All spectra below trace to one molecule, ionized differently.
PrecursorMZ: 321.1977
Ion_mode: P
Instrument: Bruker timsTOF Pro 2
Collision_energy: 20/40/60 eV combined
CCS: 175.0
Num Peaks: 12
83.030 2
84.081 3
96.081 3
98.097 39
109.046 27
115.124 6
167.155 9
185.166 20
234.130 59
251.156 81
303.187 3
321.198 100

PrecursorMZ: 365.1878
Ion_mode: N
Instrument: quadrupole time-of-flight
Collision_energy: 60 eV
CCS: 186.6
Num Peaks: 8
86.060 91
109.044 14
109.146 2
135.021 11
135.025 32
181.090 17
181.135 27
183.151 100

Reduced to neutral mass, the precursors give 320.1904 from 321.1977 as [M+H]+; 320.1896 from 365.1878 as [M+HCOO]-.
Formula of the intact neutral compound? C18H25FN2O2. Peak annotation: from the [M+H]+ precursor, 251.156 C14H20FN2O+; 234.130 C14H17FNO+; 185.166 C10H21N2O+; 109.046 C7H6F+; 98.097 C6H12N+. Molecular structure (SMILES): CC(C)C(=O)NCC1CCCN(C(=O)Cc2cccc(F)c2)C1.
